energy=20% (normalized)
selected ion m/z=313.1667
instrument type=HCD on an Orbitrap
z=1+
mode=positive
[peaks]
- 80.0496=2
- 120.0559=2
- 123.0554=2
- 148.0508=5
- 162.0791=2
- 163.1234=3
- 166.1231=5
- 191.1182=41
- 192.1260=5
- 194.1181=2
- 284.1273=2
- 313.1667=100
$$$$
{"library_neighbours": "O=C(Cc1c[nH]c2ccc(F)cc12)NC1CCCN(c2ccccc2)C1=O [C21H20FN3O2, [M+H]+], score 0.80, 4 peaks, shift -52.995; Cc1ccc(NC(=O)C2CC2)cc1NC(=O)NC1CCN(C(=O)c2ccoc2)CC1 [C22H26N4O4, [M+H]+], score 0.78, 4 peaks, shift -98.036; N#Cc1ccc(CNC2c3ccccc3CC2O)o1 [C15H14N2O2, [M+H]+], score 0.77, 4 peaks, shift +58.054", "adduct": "[M+H]+", "neutral_mass": "312.1586", "formula": "C17H20N4O2", "smiles": "CCN(CC)c1ccc(C=NNC(=O)c2ccncc2)c(O)c1"}
